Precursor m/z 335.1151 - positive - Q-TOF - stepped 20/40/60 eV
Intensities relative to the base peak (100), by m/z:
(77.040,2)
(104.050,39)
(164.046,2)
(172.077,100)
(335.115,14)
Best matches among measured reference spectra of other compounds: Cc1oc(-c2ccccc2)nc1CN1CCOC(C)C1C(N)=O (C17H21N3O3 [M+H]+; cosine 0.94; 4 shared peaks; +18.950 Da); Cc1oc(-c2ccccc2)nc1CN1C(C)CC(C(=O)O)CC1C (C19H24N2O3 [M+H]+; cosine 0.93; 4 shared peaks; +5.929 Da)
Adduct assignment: [M+H]+
Top-ranked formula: C18H14N4O3
Main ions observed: 172.077 C11H10NO+
Motif-indicating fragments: 77.040 = phenyl
Enter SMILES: Cc1oc(-c2ccccc2)nc1Cn1c(-c2ccccn2)noc1=O
So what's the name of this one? 4-[(5-methyl-2-phenyl-1,3-oxazol-4-yl)methyl]-3-(pyridin-2-yl)-4,5-dihydro-1,2,4-oxadiazol-5-one
